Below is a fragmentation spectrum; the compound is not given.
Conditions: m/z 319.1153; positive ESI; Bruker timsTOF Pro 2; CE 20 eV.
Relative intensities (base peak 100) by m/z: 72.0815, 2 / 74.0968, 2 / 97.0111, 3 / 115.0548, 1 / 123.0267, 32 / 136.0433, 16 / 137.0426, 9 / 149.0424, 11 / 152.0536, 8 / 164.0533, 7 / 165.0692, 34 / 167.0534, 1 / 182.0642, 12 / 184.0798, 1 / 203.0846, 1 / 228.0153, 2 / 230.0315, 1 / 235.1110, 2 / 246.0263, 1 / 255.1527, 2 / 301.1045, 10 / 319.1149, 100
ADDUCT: [M+H]+
FRAGMENTS: 182.0642 C9H12NOS+; 165.0692 C5H13N2O2S+; 149.0424 C9H9S+; 136.0433 C4H10NO2S+; 123.0267 C7H7S+
FORMULA: C13H22N2O3S2
GROUPS: alcohol; sulfonamide; pyrrolidine; thiophene
SMILES: CCN(CC)S(=O)(=O)N1CC(CO)C(c2ccsc2)C1
NAME: N,N-diethyl-3-(hydroxymethyl)-4-(thiophen-3-yl)pyrrolidine-1-sulfonamide
